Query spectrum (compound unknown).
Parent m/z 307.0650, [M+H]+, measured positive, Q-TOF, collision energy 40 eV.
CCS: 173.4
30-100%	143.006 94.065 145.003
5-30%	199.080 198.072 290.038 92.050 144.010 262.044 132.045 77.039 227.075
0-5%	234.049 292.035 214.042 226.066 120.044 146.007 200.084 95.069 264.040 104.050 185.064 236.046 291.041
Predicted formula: C15H12ClFN2O2
Library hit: 3-[2-(2-chloro-6-fluorophenyl)acetamido]benzamide
What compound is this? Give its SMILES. NC(=O)c1cccc(NC(=O)Cc2c(F)cccc2Cl)c1
